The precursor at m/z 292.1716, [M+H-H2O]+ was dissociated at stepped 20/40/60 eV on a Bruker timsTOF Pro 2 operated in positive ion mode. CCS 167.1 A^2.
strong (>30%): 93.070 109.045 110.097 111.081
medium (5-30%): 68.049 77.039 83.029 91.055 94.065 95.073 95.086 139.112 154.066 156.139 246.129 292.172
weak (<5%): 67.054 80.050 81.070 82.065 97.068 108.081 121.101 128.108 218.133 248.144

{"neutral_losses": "C2H6O (ethanol) to 246.129", "formula": "C17H24FNO3", "smiles": "CCOC1CC(O)(CNC(=O)Cc2cccc(F)c2)C1(C)C"}
